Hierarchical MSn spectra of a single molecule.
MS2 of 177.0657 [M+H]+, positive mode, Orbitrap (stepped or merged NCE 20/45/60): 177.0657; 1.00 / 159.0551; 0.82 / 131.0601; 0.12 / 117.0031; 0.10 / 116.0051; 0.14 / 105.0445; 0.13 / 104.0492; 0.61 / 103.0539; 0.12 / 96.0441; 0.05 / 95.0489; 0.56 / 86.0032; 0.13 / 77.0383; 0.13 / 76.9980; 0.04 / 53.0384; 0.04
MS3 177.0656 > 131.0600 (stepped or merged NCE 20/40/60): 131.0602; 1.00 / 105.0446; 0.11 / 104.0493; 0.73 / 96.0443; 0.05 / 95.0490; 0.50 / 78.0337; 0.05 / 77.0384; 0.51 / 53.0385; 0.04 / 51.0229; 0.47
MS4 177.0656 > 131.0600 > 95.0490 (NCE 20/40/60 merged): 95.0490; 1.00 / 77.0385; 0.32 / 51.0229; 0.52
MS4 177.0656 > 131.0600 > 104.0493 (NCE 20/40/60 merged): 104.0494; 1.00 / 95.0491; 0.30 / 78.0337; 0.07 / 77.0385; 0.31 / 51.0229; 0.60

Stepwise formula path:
C9H9N2O2+ -(CH2O2)-> C8H7N2+ -(CHN)-> C7H6N+
Composition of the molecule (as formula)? C9H8N2O2
Connectivity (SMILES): OC(=O)c1n[nH]c2ccc(C)cc12
